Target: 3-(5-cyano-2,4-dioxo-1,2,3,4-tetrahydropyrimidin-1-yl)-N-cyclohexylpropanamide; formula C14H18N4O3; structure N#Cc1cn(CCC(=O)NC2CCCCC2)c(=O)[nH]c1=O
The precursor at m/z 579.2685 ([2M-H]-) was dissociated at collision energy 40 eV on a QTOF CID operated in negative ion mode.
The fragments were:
121.041 (2, C6H5N2O-), 136.015 (37, C5H2N3O2-), 202.136 (4), 246.125 (11, C13H16N3O2-), 289.131 (100, C14H17N4O3-)
